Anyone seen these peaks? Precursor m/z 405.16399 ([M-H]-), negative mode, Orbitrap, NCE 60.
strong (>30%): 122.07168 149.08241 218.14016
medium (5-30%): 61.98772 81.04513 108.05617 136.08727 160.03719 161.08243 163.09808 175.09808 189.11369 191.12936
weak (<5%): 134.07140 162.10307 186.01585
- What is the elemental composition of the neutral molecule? C19H21F3N6O
- Tentative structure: CC1CN=C2C=C(N3CCN(C(=O)Nc4ccc(C(F)(F)F)cc4)CC3)N=CN21
- State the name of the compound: 4-{3-METHYL-2H,3H-IMIDAZO[1,2-C]PYRIMIDIN-7-YL}-N-[4-(TRIFLUOROMETHYL)PHENYL]PIPERAZINE-1-CARBOXAMIDE
